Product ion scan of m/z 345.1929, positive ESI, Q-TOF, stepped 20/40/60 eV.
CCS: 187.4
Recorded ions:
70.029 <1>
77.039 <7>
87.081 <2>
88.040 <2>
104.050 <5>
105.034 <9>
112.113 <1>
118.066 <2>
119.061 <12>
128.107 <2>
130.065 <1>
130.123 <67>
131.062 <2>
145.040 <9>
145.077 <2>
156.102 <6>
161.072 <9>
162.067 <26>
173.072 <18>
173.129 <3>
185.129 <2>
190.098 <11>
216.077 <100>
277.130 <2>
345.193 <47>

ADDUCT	[M+H]+
FORMULA	C18H24N4O3
SMILES	CCC1(C)CN(C(=O)NCCc2nnc(-c3ccccc3)o2)CCO1
